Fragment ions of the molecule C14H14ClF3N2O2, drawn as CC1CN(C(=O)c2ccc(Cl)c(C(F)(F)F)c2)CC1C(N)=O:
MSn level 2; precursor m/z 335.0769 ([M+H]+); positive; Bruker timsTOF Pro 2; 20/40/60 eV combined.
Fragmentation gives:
144.0192, 2
178.9884, 59
206.9835, 100 = C8H3ClF3O+
318.0513, 34 = C14H12ClF3NO2+
335.0775, 23 = C14H15ClF3N2O2+
CCS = 171.2
